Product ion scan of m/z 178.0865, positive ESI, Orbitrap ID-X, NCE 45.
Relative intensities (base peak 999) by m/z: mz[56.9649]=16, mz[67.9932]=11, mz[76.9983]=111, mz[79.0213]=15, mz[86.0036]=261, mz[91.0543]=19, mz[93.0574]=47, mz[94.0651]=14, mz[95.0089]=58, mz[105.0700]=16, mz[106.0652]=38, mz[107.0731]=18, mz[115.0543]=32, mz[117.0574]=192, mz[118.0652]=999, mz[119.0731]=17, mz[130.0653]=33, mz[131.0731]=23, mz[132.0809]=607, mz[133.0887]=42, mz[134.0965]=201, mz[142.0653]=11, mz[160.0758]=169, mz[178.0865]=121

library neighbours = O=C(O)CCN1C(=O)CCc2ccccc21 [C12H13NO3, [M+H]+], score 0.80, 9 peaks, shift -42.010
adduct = [M+H]+
candidate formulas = C10H11NO2 (+1.4 ppm)
formula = C10H11NO2
fragments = 160.0758 C10H10NO+, 134.0965 C9H12N+, 132.0809 C9H10N+, 118.0652 C8H8N+, 117.0574 C8H7N+
smiles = Cc1ccncc1C1CC1C(=O)O
